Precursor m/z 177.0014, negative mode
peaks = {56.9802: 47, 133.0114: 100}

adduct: [M-H]-
formula: C9H6O2S
precursor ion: C9H5O2S-
class: 1-benzothiophenes
smiles: O=C(O)c1cc2ccccc2s1
name: Benzo[b]thiophene-2-carboxylic acid
instrument: Orbitrap ID-X, MSn scans merged into one pseudo-MS2
collision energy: stepped or merged NCE 15/20/40/60
